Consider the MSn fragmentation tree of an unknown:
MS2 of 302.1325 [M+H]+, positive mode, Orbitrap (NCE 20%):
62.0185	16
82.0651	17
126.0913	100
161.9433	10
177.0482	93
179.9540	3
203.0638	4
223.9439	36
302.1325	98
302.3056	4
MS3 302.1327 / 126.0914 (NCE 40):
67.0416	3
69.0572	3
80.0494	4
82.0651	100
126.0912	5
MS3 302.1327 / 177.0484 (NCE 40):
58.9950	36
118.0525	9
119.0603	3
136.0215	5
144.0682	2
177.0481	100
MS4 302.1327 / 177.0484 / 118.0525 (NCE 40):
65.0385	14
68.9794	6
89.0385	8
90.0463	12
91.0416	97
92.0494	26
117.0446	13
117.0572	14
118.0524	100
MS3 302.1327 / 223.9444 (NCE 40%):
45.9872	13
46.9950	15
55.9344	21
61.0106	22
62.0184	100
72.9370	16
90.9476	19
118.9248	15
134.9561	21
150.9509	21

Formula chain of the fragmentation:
C16H20N3OS+, minus C9H8N2S gives C7H12NO+
C16H20N3OS+, minus C7H11NO gives C9H9N2S+
Question: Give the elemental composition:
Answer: C16H19N3OS
Question: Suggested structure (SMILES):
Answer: O=C(CCC1CCNC1)Nc1ccc(-c2nccs2)cc1
